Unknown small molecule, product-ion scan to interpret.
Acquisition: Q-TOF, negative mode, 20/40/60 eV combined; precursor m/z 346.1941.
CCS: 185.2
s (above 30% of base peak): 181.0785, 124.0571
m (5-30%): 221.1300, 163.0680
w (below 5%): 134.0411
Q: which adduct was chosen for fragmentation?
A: [M-H]-
Q: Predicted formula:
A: C19H26FN3O2
Q: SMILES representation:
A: Cc1ccc(F)cc1NC(=O)CNC(=O)NC(C)C1CC2CCC1C2
